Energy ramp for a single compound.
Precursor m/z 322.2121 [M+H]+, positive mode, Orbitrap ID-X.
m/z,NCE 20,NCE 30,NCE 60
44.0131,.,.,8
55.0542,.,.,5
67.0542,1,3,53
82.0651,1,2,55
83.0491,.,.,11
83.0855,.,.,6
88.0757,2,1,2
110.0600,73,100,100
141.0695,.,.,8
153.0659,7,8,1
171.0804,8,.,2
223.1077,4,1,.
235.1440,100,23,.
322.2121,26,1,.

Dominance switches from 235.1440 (C13H19N2O2+) to 110.0600 (C6H8NO+) across the collision energy range.
FRAGMENTS	235.1440 C13H19N2O2+, 110.0600 C6H8NO+, 83.0491 C5H7O+, 82.0651 C5H8N+, 67.0542 C5H7+
FORMULA	C17H27N3O3
SMILES	C1(NC(=O)NCC(c2ccco2)N2CCOCC2)CCCCC1
